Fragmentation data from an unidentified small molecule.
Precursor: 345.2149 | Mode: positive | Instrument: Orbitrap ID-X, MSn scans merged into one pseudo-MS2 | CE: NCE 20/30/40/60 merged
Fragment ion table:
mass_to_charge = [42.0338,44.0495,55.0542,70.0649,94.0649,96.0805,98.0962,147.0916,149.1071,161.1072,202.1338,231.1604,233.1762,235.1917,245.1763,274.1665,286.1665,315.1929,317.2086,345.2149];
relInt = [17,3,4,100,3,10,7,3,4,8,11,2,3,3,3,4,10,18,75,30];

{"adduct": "[M+H]+", "neutral_mass": "344.2073", "precursor_ion": "C16H25N8O+", "fragments": "202.1338 C12H16N3+, 161.1072 C10H13N2+, 96.0805 C6H10N+, 70.0649 C4H8N+, 42.0338 C2H4N+", "formula": "C16H24N8O", "rdbe": "9", "smiles": "Cc1nc(C2CCN(C)CC2)c2n1CCN(C(=O)Cn1cnnn1)C2"}
